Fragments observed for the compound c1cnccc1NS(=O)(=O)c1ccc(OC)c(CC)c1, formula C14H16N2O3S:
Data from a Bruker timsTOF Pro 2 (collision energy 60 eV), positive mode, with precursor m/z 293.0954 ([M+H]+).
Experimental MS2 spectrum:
65.039 [5] | 67.042 [21] | 77.039 [100] | 79.055 [50] | 91.054 [87] | 93.045 [14] | 94.053 [17] | 103.055 [49] | 105.034 [10] | 105.070 [19] | 108.058 [6] | 115.054 [4] | 119.049 [11] | 120.057 [14] | 123.080 [3] | 151.076 [4]
